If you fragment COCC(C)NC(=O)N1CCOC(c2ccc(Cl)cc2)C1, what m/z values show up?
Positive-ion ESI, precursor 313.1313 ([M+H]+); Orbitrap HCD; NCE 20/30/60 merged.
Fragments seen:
Peak m/z = 42.0337 58.0650 70.0285 72.0442 103.0539 119.0727 125.0150 130.0649 143.0728 153.0338 180.0210 180.0575 198.0680 224.0474 281.1053 313.1316
Abund = 12.0 5.5 37.4 12.8 5.7 4.0 6.4 7.3 3.9 7.4 4.2 4.7 100.0 21.8 27.3 27.9
